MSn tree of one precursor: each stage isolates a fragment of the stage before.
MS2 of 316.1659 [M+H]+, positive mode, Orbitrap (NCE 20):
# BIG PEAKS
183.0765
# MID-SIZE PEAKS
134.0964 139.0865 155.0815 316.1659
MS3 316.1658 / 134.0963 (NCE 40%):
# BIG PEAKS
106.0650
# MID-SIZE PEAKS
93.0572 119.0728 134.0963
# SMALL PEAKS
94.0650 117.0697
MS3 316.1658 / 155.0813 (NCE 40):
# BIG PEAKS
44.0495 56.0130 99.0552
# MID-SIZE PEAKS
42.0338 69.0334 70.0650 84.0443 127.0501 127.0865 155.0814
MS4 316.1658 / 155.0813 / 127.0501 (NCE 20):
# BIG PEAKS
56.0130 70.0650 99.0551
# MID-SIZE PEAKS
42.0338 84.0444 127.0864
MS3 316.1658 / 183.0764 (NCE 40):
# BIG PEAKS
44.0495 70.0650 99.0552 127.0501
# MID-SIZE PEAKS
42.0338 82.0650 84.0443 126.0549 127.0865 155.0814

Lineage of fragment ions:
C17H22N3O3+, minus C8H10N2O3 gives C9H12N+
C17H22N3O3+, minus C10H11NO gives C7H11N2O2+, minus C2H4 gives C5H7N2O2+
C17H22N3O3+, minus C9H11N gives C8H11N2O3+
Formula: C17H21N3O3
Smiles: c1cccc2c1N(C(=O)CCCN1C(=O)CN(C)C1=O)C(C)C2
Name: 1-methyl-3-[4-(2-methyl-2,3-dihydro-1H-indol-1-yl)-4-oxobutyl]imidazolidine-2,4-dione
